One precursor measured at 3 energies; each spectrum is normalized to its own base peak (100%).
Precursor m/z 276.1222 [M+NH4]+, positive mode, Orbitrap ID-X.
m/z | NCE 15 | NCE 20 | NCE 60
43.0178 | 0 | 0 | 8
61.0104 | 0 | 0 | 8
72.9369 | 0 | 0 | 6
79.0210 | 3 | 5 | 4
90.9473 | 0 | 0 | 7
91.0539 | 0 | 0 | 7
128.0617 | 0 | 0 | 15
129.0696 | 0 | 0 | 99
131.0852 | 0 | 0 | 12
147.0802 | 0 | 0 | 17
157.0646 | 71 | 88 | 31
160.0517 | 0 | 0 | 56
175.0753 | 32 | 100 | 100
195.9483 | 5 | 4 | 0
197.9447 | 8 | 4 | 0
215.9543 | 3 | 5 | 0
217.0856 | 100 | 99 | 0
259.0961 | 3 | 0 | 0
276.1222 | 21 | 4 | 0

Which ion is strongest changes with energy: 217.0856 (C13H13O3+) at the low end, 175.0753 (C11H11O2+) at the high end.
fragments	217.0856 C13H13O3+; 175.0753 C11H11O2+; 157.0646 C11H9O+; 147.0802 C10H11O+; 131.0852 C10H11+; 129.0696 C10H9+; 128.0617 C10H8+
formula	C15H14O4
name	Acetomenaphthone
smiles	CC(=O)Oc1cc(C)c(OC(C)=O)c2ccccc12
